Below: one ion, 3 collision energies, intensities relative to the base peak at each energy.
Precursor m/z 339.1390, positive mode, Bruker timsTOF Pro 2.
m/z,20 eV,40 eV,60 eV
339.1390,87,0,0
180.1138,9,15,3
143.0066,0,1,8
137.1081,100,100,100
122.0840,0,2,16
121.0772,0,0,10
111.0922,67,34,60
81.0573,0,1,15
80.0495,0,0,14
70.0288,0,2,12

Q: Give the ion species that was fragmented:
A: [M+H]+
Q: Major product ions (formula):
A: 180.1138 C9H14N3O+; 122.0840 C7H10N2+; 111.0922 C6H11N2+; 80.0495 C5H6N+; 70.0288 C3H4NO+
Q: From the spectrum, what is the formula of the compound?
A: C16H20ClFN4O
Q: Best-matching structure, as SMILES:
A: Cc1nn(C)c(C)c1C(C)NC(=O)NCc1ccc(F)c(Cl)c1
